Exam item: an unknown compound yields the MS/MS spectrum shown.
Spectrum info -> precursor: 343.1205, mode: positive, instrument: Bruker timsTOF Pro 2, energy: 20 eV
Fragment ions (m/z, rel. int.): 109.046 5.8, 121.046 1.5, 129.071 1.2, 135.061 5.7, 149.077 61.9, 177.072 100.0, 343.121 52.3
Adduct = [M+H]+
Formula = C17H15FN4O3
Smiles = Cn1cc(-c2noc(C3(Cc4ccc(F)cc4)CC3)n2)c(=O)[nH]c1=O
